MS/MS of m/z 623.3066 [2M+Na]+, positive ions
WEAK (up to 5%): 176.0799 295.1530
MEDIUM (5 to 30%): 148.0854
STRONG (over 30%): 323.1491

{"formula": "C16H20N4O2", "smiles": "CCc1cc(NC(=O)C2NCCOc3ccccc32)nn1C", "name": "N-(5-ethyl-1-methyl-1H-pyrazol-3-yl)-2,3,4,5-tetrahydro-1,4-benzoxazepine-5-carboxamide", "instrument": "Bruker timsTOF Pro 2", "collision_energy": "60 eV", "ccs": "249.9"}
